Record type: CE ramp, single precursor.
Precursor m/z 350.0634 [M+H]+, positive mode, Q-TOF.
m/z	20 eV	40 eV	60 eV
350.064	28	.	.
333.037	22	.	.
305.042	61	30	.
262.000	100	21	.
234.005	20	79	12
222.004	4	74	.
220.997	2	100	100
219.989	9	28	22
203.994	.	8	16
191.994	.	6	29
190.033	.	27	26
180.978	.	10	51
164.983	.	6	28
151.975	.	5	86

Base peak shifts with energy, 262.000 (C12H8NO2S2+) first, then 220.997 (C10H7NOS2+) at the top of the ramp.
- For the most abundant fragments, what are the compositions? 333.037 C15H13N2O3S2+; 305.042 C14H13N2O2S2+; 262.000 C12H8NO2S2+; 234.005 C11H8NOS2+; 222.004 C10H8NOS2+; 220.997 C10H7NOS2+; 219.989 C10H6NOS2+; 203.994 C10H6NS2+
- Formula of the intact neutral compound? C15H15N3O3S2
- Output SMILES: Cc1nc2c(cc(OCC(=O)NC(C)C(N)=O)c3ccsc32)s1
